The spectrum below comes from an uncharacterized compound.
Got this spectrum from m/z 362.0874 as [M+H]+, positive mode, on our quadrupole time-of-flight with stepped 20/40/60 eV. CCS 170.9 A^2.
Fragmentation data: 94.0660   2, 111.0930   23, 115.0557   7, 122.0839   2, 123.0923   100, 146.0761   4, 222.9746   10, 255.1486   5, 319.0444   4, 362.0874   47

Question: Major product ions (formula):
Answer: 222.9746 C10H8BrO+, 123.0923 C7H11N2+, 111.0930 C6H11N2+
Question: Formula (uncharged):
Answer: C17H20BrN3O
Question: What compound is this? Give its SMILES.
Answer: Cc1nn(C)c(C)c1CNCC1=Cc2cc(Br)ccc2OC1
